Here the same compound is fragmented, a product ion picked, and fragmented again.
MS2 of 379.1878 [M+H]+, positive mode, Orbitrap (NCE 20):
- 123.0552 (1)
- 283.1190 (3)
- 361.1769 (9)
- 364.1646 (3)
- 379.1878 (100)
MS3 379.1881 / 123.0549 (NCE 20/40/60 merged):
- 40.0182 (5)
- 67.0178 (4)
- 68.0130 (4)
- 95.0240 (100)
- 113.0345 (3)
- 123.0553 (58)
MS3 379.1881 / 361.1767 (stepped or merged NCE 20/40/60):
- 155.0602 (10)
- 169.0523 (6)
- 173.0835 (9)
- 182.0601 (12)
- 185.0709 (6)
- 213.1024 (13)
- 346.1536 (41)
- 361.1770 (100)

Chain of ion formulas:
C20H23N6O2+, minus C14H16N4O gives C6H7N2O+
C20H23N6O2+, minus H2O gives C20H21N6O+
Formula	C20H22N6O2
Smiles	CCn1nccc1C(=O)Nc1cc(-c2cc3c(OC)cccc3n2CC)[nH]n1
